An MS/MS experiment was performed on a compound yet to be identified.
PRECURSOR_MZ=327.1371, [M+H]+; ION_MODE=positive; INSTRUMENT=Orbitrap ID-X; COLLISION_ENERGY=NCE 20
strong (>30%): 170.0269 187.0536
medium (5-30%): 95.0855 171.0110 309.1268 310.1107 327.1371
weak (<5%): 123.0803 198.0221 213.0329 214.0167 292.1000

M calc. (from [M+H]+): 327.1371 - 1.0073 = 326.1298 Da
Accurate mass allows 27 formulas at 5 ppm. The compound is C15H22N2O4S (-0.6 ppm, 6 rings plus double bonds).
Going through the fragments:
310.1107 C15H20NO4S+, loss of ammonia (H3N)
309.1268 C15H21N2O3S+, loss of water (H2O)
292.1000 C15H18NO3S+, loss of H5NO
213.0329 C8H9N2O3S+, loss of C7H14O
187.0536 C7H11N2O2S+, loss of C8H12O2
170.0269 C7H8NO2S+, loss of C8H15NO2
95.0855 C7H11+, loss of C8H12N2O4S
For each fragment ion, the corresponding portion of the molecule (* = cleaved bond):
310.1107 *S(=O)(=O)c1ccccc1CNC(=O)C(O)C1CCCCC1
309.1268 *C(C(=O)NCc1ccccc1S(N)(=O)=O)C1CCCCC1
292.1000 *C(C(=O)NCc1ccccc1S(*)(=O)=O)C1CCCCC1
213.0329 *C(=O)NCc1ccccc1S(N)(=O)=O
The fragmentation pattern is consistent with NS(=O)(=O)c1ccccc1CNC(=O)C(O)C1CCCCC1, formula C15H22N2O4S.
